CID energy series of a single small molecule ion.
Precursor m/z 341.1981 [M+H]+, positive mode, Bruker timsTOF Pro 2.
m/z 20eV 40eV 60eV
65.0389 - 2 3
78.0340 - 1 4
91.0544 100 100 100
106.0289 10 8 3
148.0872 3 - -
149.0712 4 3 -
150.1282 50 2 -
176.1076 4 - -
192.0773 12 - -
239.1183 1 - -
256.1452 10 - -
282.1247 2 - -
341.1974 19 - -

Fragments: 192.0773 C9H10N3O2+, 150.1282 C10H16N+, 106.0289 C6H4NO+, 91.0544 C7H7+
Formula: C19H24N4O2
Smiles: CC(C)N(Cc1ccccc1)C(=O)NCCNC(=O)c1cccnc1
